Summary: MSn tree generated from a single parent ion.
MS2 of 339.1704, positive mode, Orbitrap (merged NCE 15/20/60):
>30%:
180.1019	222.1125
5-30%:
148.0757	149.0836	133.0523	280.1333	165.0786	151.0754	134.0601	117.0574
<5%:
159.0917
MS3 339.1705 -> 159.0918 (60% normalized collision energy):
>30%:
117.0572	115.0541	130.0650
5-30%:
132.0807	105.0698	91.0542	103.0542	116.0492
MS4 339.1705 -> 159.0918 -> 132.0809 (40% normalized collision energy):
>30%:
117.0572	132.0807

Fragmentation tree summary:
C20H23N2O3+ -(C10H12O3)-> C10H11N2+ -(CHN)-> C9H10N+
1. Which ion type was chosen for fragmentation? [M+H]+
2. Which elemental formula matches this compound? C20H22N2O3
3. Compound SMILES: COc1cccc(C(CNC(C)=O)c2c[nH]c3ccccc23)c1OC
